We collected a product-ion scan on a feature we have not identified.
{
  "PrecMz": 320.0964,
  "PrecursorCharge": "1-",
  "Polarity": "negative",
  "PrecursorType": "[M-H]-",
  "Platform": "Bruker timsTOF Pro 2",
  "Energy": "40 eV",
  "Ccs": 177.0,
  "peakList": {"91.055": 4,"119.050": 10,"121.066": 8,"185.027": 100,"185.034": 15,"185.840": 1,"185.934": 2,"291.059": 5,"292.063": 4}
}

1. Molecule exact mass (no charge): 321.1035
2. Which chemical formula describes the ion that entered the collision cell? C16H18NO4S-
3. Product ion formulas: 292.063 C14H14NO4S-, 291.059 C14H13NO4S-, 185.027 C8H9O3S-, 121.066 C8H9O-, 119.050 C8H7O-
4. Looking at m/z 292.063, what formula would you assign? C14H14NO4S-
5. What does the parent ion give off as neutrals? C2H4 (ethylene) to 292.063
6. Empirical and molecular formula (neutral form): C16H19NO4S
7. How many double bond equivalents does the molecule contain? 8
8. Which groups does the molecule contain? methoxy; aniline nitrogen; sulfonamide; benzene ring
9. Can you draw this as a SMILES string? CCOc1ccc(NS(=O)(=O)c2cc(C)ccc2OC)cc1
